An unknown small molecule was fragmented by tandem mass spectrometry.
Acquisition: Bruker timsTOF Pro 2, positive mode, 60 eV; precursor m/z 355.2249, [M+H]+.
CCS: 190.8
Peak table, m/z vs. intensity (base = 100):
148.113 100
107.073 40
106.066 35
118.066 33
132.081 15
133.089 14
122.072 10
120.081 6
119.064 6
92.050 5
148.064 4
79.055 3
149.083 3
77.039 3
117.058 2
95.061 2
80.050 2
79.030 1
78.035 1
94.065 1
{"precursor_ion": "C19H27N6O+", "formula": "C19H26N6O", "smiles": "Cc1cccnc1C(NC(=O)N1CCN(c2ncccn2)CC1)C(C)C"}
